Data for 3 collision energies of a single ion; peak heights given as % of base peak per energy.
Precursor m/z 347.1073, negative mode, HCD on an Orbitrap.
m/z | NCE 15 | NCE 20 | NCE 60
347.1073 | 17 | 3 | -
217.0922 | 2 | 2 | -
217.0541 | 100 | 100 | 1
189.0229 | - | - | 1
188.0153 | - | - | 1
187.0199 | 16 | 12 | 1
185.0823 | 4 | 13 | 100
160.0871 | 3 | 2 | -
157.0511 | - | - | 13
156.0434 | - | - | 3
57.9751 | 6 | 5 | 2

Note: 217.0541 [C10H9N4S-] is the top peak at low CE, replaced by 185.0823 [C10H9N4-] once the energy is high.
1. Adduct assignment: [M-H]-
2. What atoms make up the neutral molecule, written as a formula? C18H16N6S
3. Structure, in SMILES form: CCn1c2ccccc2n2c(SCc3nc4ccccc4[nH]3)nnc12
